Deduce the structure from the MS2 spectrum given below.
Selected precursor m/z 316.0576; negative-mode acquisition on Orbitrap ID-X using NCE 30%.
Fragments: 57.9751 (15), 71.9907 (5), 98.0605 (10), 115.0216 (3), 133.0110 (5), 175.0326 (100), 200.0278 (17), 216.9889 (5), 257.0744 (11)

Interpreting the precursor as [M-H]- gives M = 316.0576 + 1.0073, i.e. 317.0649 Da.
Within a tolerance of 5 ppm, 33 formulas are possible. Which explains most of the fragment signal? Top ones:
C13H17FNO3PS -0.6 ppm, 100%
C14H17ClFNO2S -1.2 ppm, 100%
C15H15N3OS2 -2.5 ppm, 100%
C7H14ClF2N7OS +3.7 ppm, 93%
C10H18F2NO4PS -4.2 ppm, 97%
Tied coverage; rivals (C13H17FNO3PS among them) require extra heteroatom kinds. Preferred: C15H15N3OS2, -2.5 ppm, RDBE 10.
With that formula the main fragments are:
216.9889 C10H5N2S2-, loss of C5H9NO
175.0326 C9H7N2S-, loss of C6H7NOS
98.0605 C5H8NO-, loss of C10H6N2S2
71.9907 C2H2NS-, loss of C13H12N2OS
57.9751 CNS-, loss of C14H14N2OS
Parts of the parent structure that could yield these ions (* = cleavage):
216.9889 *C(=S)Nc1nc(-c2ccccc2)cs1
175.0326 *Nc1nc(-c2ccccc2)cs1
98.0605 *NC(=O)C1CCC1
We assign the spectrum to N-[(4-phenyl-1,3-thiazol-2-yl)carbamothioyl]cyclobutanecarboxamide, formula C15H15N3OS2, SMILES C(=S)(NC(=O)C1CCC1)Nc1nc(-c2ccccc2)cs1.
